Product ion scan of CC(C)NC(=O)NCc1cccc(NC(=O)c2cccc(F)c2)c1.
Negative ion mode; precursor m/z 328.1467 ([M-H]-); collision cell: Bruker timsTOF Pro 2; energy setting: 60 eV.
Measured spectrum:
m/z:75.0246, abundance:82
m/z:95.0310, abundance:100, ion:C6H4F-
m/z:118.0304, abundance:9
m/z:145.0411, abundance:3, ion:C8H5N2O-
